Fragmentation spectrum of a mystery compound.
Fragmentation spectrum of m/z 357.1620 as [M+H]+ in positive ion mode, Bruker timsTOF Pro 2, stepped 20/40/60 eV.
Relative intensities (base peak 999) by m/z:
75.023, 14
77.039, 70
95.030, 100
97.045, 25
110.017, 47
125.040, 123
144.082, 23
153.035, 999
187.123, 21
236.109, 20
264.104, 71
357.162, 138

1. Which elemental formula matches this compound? C20H21FN2O3
2. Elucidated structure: COc1ccc(C(=O)N2CCCC(C(=O)Nc3ccccc3)C2)cc1F
3. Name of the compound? 1-(3-fluoro-4-methoxybenzoyl)-N-phenylpiperidine-3-carboxamide
